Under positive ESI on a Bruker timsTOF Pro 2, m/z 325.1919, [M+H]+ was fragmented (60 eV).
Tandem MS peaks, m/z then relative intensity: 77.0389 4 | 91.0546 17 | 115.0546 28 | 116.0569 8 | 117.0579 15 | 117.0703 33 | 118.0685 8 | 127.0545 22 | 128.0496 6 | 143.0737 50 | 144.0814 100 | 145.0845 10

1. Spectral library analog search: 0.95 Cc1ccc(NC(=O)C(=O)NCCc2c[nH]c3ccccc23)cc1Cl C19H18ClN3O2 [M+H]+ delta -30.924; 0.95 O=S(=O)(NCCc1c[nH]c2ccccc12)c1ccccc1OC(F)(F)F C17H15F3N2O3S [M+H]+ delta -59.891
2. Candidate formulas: C15H27F3N2S (-0.2 ppm), C20H24N2O2 (+2.6 ppm), C14H26F2N2O4 (-4.4 ppm), C12H29ClN6S (-5.2 ppm), C13H29FN4S2 (+8.8 ppm); 28 CHNOPSFCl formulas within 10 ppm
3. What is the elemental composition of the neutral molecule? C20H24N2O2
4. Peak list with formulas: 144.0814 C10H10N+, 143.0737 C10H9N+, 127.0545 C10H7+, 117.0703 C9H9+, 115.0546 C9H7+
5. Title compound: 1-{[2-(1H-indol-3-yl)ethyl]amino}-3-(4-methylphenoxy)propan-2-ol
6. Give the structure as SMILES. Cc1ccc(OCC(O)CNCCc2c[nH]c3ccccc23)cc1
